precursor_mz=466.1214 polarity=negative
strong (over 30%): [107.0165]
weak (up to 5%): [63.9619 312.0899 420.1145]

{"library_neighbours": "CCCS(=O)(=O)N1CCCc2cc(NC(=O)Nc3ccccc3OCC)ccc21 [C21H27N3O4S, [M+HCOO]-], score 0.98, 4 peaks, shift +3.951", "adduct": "[M+HCOO]-", "candidate_formulas": "C15H27ClF3N3OS2 (-1.0 ppm), C20H24ClN3O3S (+1.2 ppm), C10H25ClFN9O2S2 (-3.1 ppm); 100 CHNOPSFCl formulas within 5 ppm", "formula": "C20H24ClN3O3S", "neutral_losses": "CH2O2 (formic acid from the adduct) to 420.1145", "rdbe": "10", "smiles": "CCCS(=O)(=O)N1CCCc2cc(NC(=O)NCc3ccc(Cl)cc3)ccc21", "instrument": "Orbitrap ID-X", "collision_energy": "20% (normalized)"}
